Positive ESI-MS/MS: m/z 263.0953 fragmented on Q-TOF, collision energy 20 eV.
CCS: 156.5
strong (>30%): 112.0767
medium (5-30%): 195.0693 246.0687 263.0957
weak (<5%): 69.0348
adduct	[M+H]+
neutral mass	262.0873
formula	C14H15ClN2O
rdbe	8
smiles	O=C(NCCn1ccc2cc(Cl)ccc21)C1CC1
